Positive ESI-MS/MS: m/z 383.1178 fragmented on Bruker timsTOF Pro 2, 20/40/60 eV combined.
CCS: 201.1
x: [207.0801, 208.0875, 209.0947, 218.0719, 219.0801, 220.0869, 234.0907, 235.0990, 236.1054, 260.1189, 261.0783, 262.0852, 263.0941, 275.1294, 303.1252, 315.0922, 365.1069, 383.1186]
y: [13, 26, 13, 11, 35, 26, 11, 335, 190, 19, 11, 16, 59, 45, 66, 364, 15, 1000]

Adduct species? [M+H]+. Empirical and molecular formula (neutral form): C19H18N4O3S. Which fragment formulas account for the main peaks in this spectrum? 315.0922 C15H15N4O2S+, 303.1252 C18H15N4O+, 275.1294 C17H15N4+, 263.0941 C15H11N4O+, 235.0990 C14H11N4+. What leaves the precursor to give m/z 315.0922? C4H4O. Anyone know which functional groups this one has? amide; sulfone; aniline nitrogen; benzene ring; pyrimidine. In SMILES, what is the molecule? CS(=O)(=O)c1ccc2ncnc(Nc3cccc(NC(=O)C4CC4)c3)c2c1.
